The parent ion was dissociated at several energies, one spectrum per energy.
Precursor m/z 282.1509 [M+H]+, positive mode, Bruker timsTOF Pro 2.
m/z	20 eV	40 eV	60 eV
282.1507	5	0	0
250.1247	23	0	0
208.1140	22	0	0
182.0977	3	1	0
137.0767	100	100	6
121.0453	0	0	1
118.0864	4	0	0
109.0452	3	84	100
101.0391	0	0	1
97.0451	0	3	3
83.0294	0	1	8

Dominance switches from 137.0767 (C9H10F+) to 109.0452 (C7H6F+) across the collision energy range.
{"formula": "C15H20FNO3", "smiles": "COC(=O)CC(C)NC(=O)C(C)(C)c1ccc(F)cc1"}
